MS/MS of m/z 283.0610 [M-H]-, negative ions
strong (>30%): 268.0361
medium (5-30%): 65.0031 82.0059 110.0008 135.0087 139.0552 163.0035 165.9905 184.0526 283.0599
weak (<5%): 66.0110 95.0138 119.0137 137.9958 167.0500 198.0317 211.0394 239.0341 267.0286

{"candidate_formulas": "C10H5FN10 (0.0 ppm), C16H12O5 (-0.7 ppm), C17H13FOS (+4.1 ppm), C10H21O3PS2 (+4.6 ppm); 25 CHNOPSFCl formulas within 5 ppm", "formula": "C16H12O5", "class": "Phenylpropanoids and polyketides > Flavonoids > O-methylated flavonoids", "np_class": "Shikimates and Phenylpropanoids / Flavonoids", "groups": "phenol, methoxy, benzene ring", "name": "Wogonin", "smiles": "c1cccc(-c2cc(=O)c3c(O)cc(O)c(OC)c3o2)c1", "main_genus": "Scutellaria", "instrument": "Orbitrap ID-X, MSn scans merged into one pseudo-MS2", "collision_energy": "merged NCE 20/30/40/60"}
